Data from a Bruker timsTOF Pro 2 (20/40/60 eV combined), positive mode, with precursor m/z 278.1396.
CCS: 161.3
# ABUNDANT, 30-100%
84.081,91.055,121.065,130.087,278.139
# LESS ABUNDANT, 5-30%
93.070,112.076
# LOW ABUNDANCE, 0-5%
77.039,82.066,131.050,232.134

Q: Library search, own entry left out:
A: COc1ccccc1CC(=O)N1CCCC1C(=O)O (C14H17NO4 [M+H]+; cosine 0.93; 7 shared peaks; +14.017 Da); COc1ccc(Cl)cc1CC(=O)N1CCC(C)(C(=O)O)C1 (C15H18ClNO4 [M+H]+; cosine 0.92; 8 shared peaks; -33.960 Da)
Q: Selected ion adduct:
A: [M+H]+
Q: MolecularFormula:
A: C15H19NO4
Q: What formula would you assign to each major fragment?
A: 130.087 C6H12NO2+; 121.065 C8H9O+; 91.055 C7H7+
Q: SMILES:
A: COc1ccccc1CC(=O)N1CCC(C)(C(=O)O)C1
Q: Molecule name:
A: 1-[2-(2-methoxyphenyl)acetyl]-3-methylpyrrolidine-3-carboxylic acid
